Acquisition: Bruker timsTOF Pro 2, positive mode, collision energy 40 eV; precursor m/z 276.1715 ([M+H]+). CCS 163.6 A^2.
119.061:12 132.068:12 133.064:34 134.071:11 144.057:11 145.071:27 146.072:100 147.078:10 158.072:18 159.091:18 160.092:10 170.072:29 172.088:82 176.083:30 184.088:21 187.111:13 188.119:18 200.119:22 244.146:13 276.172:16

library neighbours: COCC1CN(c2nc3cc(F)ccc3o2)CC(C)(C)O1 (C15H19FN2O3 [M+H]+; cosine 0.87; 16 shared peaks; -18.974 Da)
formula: C15H21N3O2
groups: methoxy, benzene ring, morpholine, imidazole
smiles: COCC1CN(c2nc3ccccc3[nH]2)CC(C)(C)O1
